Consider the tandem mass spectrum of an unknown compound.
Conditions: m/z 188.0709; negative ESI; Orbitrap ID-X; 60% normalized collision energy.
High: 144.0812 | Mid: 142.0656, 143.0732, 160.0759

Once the [M-H]- adduct is accounted for, M = 188.0709 + 1.0073 = 189.0782 Da.
Note: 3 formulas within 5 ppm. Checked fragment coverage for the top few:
C6H12ClN5 +0.3 ppm, 0%
C6H11F4NO +2.6 ppm, 0%
C11H11NO2 -4.2 ppm, 100%
For C11H11NO2, m/z 144.0812 corresponds to C10H10N-; C6H12ClN5 offers no such fragment.
The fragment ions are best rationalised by C11H11NO2 (delta -4.2 ppm, RDBE 7).
Given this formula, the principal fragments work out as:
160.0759 C10H10NO-, loss of carbon monoxide (CO)
144.0812 C10H10N-, loss of carbon dioxide (CO2)
143.0732 C10H9N-, loss of CHO2
142.0656 C10H8N-, loss of formic acid (or H2O + CO) (CH2O2)
Bond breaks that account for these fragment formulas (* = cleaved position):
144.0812 *c1[nH]c2ccc(C)cc2c1C
143.0732 *c1[nH]c2ccc(C)cc2c1C
142.0656 *c1[nH]c2ccc(C)cc2c1C
It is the C11H11NO2 compound drawn as c1(C)ccc2[nH]c(C(=O)O)c(C)c2c1.
